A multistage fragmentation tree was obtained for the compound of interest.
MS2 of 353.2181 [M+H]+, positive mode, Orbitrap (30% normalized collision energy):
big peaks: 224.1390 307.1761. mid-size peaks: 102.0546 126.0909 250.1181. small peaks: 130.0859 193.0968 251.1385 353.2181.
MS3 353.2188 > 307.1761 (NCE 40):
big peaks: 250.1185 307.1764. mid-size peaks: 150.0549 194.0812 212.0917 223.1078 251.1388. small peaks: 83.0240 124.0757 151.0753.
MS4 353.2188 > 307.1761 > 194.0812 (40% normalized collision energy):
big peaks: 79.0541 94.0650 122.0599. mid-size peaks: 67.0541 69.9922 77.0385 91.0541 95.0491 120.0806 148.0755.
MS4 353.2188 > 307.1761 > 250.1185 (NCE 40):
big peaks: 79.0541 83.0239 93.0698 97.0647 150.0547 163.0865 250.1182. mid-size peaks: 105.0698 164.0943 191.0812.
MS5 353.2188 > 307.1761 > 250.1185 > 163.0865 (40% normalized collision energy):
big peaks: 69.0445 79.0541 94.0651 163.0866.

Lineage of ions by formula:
C17H29N4O4+ -(C2H6O)-> C15H23N4O3+ -(C5H11N3)-> C10H12NO3+
C17H29N4O4+ -(C2H6O)-> C15H23N4O3+ -(C3H7N)-> C12H16N3O3+ -(C3H5NO2)-> C9H11N2O+
FORMULA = C17H28N4O4
CLASS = Organoheterocyclic compounds > Pyrrolidines
SMILES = CCOCCCNC(=O)N1CC(c2nc(C)no2)C2(CCOCC2)C1
